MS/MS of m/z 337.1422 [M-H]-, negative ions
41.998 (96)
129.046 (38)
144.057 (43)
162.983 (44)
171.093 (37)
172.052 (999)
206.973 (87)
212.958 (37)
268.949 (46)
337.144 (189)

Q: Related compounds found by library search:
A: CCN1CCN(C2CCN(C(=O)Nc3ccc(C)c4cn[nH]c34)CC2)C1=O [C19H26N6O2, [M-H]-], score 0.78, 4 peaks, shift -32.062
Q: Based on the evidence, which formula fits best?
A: C17H18N6O2
Q: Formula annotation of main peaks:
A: 172.052 C9H6N3O-, 144.057 C8H6N3-, 129.046 C8H5N2-, 41.998 CNO-
Q: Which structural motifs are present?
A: amide; benzene ring; morpholine; imidazole; pyrimidine
Q: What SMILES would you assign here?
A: Cc1nc2ccc(NC(=O)c3cc(N4CCOCC4)ncn3)cc2[nH]1
Q: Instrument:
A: Orbitrap ID-X, MSn scans merged into one pseudo-MS2
Q: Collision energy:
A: merged NCE 20/40/45/60
